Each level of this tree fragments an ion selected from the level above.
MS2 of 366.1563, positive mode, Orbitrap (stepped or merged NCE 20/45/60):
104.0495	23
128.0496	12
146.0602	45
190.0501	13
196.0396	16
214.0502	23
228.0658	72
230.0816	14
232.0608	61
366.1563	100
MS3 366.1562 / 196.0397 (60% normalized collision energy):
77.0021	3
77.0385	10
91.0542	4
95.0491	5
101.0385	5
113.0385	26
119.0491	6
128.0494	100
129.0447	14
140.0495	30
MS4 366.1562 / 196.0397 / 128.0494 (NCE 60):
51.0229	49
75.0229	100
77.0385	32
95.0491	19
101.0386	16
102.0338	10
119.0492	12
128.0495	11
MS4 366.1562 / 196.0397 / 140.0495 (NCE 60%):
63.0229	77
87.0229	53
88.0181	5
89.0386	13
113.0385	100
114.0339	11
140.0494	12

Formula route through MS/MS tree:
C19H20N5O3+, minus C7H14N4O gives C12H6NO2+, minus C2O2 gives C10H6N+
{"adduct": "[M+H]+", "formula": "C19H19N5O3", "smiles": "COc1cc(=O)n(-c2ccccc2)cc1C(=O)N1CCC(n2nccn2)C1"}
